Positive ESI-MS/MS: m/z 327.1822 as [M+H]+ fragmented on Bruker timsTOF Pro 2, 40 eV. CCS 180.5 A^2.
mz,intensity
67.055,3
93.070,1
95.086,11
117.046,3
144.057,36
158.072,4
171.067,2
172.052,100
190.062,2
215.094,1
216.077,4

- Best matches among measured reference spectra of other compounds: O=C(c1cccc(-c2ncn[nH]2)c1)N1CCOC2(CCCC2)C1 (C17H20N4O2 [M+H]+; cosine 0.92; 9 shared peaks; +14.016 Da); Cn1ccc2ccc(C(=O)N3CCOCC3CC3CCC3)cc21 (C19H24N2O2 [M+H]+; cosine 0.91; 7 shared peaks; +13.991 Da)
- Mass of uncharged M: 326.1743
- Predicted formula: C18H22N4O2
- What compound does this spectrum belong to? 4-[3-(1H-1,2,4-triazol-5-yl)benzoyl]-1-oxa-4-azaspiro[5.5]undecane
- Annotated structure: O=C(c1cccc(-c2ncn[nH]2)c1)N1CCOC2(CCCCC2)C1
